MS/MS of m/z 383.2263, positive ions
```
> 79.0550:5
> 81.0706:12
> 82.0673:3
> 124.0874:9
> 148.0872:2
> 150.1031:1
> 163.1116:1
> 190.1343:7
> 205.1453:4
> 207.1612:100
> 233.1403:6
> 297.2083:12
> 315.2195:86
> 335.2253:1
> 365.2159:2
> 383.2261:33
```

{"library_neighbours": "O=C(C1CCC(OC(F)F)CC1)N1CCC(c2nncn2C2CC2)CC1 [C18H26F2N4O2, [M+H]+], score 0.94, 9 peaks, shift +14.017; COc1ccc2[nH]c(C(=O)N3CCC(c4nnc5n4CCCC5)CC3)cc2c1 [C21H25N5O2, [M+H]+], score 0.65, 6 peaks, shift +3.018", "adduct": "[M+H]+", "candidate_formulas": "C19H28F2N4O2 (+2.6 ppm), C19H31FN4OS (-3.2 ppm), C24H31ClN2 (+3.8 ppm), C14H29ClF2N8 (+4.8 ppm); 53 CHNOPSFCl formulas within 10 ppm", "formula": "C19H28F2N4O2", "precursor_ion": "C19H29F2N4O2+", "fragments": "190.1343 C11H16N3+, 124.0874 C6H10N3+, 81.0706 C6H9+", "groups": "amide; piperidine", "smiles": "O=C(C1CCC(OC(F)F)CC1)N1CCC(c2nnc3n2CCCC3)CC1", "instrument": "Bruker timsTOF Pro 2", "collision_energy": "20/40/60 eV combined", "ccs": "194.9"}
